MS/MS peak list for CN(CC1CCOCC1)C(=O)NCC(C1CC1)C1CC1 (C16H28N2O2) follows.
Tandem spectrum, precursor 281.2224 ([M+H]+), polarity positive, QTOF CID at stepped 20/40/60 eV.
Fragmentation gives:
>30%: m/z 99.0809 [C6H11O+], 156.1024 [C8H14NO2+], 281.2231 [C16H29N2O2+]
5-30%: m/z 81.0704 [C6H9+], 82.0657 [C5H8N+], 110.0974 [C7H12N+], 130.1231 [C7H16NO+], 185.1287 [C9H17N2O2+]
<5%: m/z 79.0543 [C6H7+], 97.0651 [C6H9O+], 128.1074 [C7H14NO+]
CCS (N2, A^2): 249.6
